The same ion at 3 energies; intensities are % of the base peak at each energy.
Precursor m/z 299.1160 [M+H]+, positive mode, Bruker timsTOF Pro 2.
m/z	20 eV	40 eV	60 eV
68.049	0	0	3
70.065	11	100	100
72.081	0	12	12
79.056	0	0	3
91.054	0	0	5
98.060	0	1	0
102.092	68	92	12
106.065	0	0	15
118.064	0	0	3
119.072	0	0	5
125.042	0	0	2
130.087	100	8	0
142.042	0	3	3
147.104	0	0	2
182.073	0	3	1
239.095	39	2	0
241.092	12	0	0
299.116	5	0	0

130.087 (C6H12NO2+) rules the low-energy spectrum, and 70.065 (C4H8N+) rules the high-energy one.
fragments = 239.095 C12H16ClN2O+; 130.087 C6H12NO2+; 106.065 C7H8N+; 102.092 C5H12NO+; 72.081 C4H10N+; 70.065 C4H8N+
formula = C14H19ClN2O3
smiles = CCC(NCC(=O)Nc1ccc(C)cc1Cl)C(=O)OC
name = methyl 2-({[(2-chloro-4-methylphenyl)carbamoyl]methyl}amino)butanoate
